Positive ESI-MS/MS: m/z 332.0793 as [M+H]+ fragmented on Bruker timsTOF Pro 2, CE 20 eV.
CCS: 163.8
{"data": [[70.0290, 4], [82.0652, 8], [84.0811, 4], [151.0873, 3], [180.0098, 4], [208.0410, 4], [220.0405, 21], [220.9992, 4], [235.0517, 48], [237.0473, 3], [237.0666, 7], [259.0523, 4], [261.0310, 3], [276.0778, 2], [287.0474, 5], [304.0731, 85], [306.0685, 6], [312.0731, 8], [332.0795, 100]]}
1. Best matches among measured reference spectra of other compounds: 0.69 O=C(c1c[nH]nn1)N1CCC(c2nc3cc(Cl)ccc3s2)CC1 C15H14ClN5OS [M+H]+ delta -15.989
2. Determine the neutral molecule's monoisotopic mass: 331.0715
3. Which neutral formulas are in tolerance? C15H14N3O4P (-0.5 ppm), C12H12F3N5OS (+1.7 ppm), C10H15ClN7O2P (+2.1 ppm); 73 CHNOPSFCl formulas within 10 ppm
4. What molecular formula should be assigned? C12H12F3N5OS
5. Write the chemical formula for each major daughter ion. 312.0731 C12H12F2N5OS+, 237.0666 C9H12F3N2S+, 235.0517 C9H10F3N2S+, 220.0405 C9H9F3NS+, 180.0098 C6H5F3NS+, 84.0811 C5H10N+, 82.0652 C5H8N+, 70.0290 C3H4NO+
6. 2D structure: O=C(c1c[nH]nn1)N1CCCC(c2nc(C(F)(F)F)cs2)C1
7. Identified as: 1-(1H-1,2,3-triazole-4-carbonyl)-3-[4-(trifluoromethyl)-1,3-thiazol-2-yl]piperidine
